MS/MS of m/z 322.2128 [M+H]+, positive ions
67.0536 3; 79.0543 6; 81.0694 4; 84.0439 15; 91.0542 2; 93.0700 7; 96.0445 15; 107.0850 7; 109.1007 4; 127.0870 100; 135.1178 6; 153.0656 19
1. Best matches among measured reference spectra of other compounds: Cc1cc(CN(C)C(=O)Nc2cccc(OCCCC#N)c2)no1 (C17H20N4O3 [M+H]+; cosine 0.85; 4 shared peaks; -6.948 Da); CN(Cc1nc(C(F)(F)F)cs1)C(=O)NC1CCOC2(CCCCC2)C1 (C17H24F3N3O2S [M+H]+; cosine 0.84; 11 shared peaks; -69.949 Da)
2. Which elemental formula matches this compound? C17H27N3O3
3. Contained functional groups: urea
4. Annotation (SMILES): Cc1cc(CN(C)C(=O)NC2CCOC3(CCCCC3)C2)no1
5. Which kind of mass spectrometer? Bruker timsTOF Pro 2
6. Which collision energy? 40 eV
7. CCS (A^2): 175.9
